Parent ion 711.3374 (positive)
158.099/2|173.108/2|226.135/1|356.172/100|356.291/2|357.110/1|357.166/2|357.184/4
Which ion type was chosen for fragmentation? [2M+H]+. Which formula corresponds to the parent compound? C18H21N5O3. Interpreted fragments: 356.172 C18H22N5O3+. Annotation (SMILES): Cc1ccc(C2=CCN(C(=O)c3cn(C4COCC4O)nn3)CC2)cn1. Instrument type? Bruker timsTOF Pro 2. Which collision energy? 40 eV. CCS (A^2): 255.7.
